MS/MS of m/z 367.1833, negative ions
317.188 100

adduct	[M-H]-
formula	C19H26F2N2O3
fragments	317.188 C18H25N2O3-
smiles	CC(C)(C)C1CCN(C(=O)CNC(=O)c2ccccc2OC(F)F)CC1
instrument	Bruker timsTOF Pro 2
collision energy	20 eV
ccs	184.9
